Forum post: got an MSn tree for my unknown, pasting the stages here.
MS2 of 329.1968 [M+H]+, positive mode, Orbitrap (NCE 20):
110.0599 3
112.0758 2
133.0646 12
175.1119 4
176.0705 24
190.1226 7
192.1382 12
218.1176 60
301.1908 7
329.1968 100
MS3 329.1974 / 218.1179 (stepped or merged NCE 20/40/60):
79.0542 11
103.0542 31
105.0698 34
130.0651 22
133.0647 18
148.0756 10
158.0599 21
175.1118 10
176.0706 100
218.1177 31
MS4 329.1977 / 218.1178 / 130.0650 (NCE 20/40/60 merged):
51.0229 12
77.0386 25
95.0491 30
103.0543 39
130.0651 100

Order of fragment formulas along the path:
C18H25N4O2+, minus C5H9N3 gives C13H16NO2+, minus C4H8O2 gives C9H8N+
1. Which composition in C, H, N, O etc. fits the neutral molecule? C18H24N4O2
2. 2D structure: CCCOc1ccc2c(c1)CCN(C(=O)Cc1cn(CC)nn1)C2
